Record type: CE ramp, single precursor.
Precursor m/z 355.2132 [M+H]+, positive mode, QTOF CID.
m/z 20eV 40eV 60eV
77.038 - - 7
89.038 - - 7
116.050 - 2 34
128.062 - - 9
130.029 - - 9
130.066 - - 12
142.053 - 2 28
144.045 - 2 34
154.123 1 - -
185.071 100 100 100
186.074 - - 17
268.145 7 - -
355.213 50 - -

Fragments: 185.071 C11H9N2O+, 142.053 C9H6N2+
Formula: C20H26N4O2
Smiles: CC1C(N2CCOCC2)CCN1C(=O)c1cn(C)nc1-c1ccccc1
